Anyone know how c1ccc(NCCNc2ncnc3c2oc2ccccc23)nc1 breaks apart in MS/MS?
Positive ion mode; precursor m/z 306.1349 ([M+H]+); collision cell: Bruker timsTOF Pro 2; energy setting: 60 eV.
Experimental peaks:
big peaks (> 30 %) | 78.0341 [C5H4N+], 121.0763 [C7H9N2+], 169.0401 [C10H5N2O+]
mid-size peaks (5–30 %) | 94.0654, 114.0340, 132.0448, 141.0454 [C9H5N2+], 212.0822 [C12H10N3O+]
